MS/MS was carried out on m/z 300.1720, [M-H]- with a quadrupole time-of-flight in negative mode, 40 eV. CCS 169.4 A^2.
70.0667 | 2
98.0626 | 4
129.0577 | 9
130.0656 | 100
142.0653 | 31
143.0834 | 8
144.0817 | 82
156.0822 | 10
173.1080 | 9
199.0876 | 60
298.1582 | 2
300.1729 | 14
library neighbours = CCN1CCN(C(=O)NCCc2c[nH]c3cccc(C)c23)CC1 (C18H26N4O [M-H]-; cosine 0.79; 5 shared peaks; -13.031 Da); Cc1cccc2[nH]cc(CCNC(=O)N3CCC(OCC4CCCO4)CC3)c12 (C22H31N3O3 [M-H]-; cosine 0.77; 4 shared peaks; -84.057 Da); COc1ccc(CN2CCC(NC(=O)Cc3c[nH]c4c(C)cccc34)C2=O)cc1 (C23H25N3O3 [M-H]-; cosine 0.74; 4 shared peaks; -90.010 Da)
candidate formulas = C17H23N3O2 (+0.8 ppm), C12H26F3N3S (-2.2 ppm), C12H24ClN7 (+3.7 ppm); 15 CHNOPSFCl formulas within 10 ppm
formula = C17H23N3O2
fragments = 199.0876 C12H11N2O-, 156.0822 C11H10N-, 144.0817 C10H10N-, 142.0653 C10H8N-, 130.0656 C9H8N-
smiles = c1ccc(C)c2c(CCNC(=O)N3CCOC(C)C3)c[nH]c12
